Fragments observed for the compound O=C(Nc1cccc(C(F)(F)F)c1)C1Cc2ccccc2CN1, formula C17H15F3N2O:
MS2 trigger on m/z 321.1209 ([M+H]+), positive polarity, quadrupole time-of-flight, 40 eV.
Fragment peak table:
> 105.071	3
> 115.055	6
> 117.058	7
> 130.066	43
> 132.081	100
